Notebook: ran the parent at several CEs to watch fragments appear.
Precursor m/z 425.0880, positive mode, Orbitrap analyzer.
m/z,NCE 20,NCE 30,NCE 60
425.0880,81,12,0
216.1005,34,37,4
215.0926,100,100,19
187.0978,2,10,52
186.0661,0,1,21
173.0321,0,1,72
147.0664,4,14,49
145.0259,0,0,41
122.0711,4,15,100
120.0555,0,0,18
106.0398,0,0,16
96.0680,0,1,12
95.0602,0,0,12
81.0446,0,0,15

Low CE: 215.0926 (C11H11N4O+) most intense. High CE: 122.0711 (C6H8N3+) most intense.
Question: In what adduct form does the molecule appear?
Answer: [M+H]+
Question: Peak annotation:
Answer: 215.0926 C11H11N4O+; 187.0978 C10H11N4+; 186.0661 C10H8N3O+; 147.0664 C7H7N4+; 145.0259 C7H4F3+; 122.0711 C6H8N3+; 120.0555 C6H6N3+; 106.0398 C5H4N3+
Question: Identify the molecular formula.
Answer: C18H15F3N4O3S
Question: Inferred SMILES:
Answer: O=S(=O)(NCCn1ccn2nc(-c3ccco3)cc12)c1ccc(C(F)(F)F)cc1
